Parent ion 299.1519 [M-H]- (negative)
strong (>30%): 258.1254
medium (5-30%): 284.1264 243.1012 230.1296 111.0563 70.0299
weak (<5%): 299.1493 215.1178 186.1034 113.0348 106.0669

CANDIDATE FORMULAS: C16H20N4O2 (+1.8 ppm), C15H24O6 (+6.3 ppm), C9H25N4O5P (+9.7 ppm); 26 CHNOPSFCl formulas within 10 ppm
FORMULA: C16H20N4O2
FRAGMENTS: 284.1264 C15H16N4O2-; 258.1254 C14H16N3O2-; 111.0563 C5H7N2O-
NEUTRAL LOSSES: CH3 (a methyl radical) to 284.1264; C2H3N (acetonitrile) to 258.1254
GROUPS: aniline nitrogen, urea, benzene ring, pyrrolidine
SMILES: N(C(=O)Nc1c(C)noc1C)C1CCN(c2ccccc2)C1
INSTRUMENT: Bruker timsTOF Pro 2
COLLISION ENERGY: 20 eV
CCS: 180.2
